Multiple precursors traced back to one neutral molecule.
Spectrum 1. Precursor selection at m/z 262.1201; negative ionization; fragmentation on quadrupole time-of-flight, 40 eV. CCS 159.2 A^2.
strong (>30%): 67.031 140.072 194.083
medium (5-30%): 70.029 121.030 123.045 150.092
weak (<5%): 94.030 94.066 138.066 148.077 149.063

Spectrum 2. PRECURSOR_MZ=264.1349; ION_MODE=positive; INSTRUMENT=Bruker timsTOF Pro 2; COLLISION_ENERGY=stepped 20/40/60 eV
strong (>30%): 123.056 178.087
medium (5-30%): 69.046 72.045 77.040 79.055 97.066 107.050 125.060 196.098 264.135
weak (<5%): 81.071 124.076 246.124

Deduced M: 263.1274 from 262.1201 as [M-H]-; 263.1276 from 264.1349 as [M+H]+.
Question: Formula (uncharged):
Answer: C13H17N3O3
Question: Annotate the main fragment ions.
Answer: from the [M+H]+ precursor, 178.087 C10H12NO2+, 125.060 C7H9O2+, 123.056 C6H7N2O+, 79.055 C6H7+, 77.040 C6H5+
Question: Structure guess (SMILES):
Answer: n1(CCC(=O)NC2CC3CC3(C(=O)O)C2)cccn1
